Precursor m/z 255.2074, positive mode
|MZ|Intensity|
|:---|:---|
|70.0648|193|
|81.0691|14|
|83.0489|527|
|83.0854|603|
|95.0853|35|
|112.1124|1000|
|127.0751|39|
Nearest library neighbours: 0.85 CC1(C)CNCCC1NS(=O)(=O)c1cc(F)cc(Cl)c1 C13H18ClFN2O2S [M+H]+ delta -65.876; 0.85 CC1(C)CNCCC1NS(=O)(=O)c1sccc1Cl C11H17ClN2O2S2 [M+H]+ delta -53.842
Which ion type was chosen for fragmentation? [M+H]+
Monoisotopic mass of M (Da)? 254.1994
Which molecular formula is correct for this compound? C14H26N2O2
Which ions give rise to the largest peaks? 127.0751 C7H11O2+; 112.1124 C7H14N+; 95.0853 C7H11+; 83.0854 C6H11+; 83.0489 C5H7O+; 70.0648 C4H8N+
Equivalents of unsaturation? 3
Proposed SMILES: CC1(C)CNCCC1NC(=O)CC1CCOCC1
Instrument: Bruker timsTOF Pro 2
Energy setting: 40 eV
CCS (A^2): 165.4
